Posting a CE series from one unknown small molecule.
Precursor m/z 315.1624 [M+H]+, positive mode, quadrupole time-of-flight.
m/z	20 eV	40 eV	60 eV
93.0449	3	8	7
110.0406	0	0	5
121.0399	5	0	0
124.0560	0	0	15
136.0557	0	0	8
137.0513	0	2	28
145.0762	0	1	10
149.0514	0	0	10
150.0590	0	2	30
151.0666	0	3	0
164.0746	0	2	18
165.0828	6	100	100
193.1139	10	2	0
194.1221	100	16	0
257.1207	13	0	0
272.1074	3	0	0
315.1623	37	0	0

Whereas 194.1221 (C11H15FN2+) is the most intense fragment under gentle conditions, 165.0828 (C9H10FN2+) prevails under harsh ones.
1. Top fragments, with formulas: 257.1207 C14H14FN4+; 194.1221 C11H15FN2+; 165.0828 C9H10FN2+; 164.0746 C9H9FN2+; 150.0590 C8H7FN2+; 149.0514 C8H6FN2+; 145.0762 C9H9N2+; 124.0560 C7H7FN+
2. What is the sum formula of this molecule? C17H19FN4O
3. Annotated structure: CCCN1CCN(C(=O)c2cnc(C)cn2)c2cc(F)ccc21
